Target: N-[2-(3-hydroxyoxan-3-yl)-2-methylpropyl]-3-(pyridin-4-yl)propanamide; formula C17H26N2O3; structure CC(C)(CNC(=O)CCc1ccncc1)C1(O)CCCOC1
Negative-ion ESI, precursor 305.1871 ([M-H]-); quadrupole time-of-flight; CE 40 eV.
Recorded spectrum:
78.0350 3
131.0610 6
132.0452 18
149.0718 100
205.1338 6
305.1876 2
CCS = 178.4
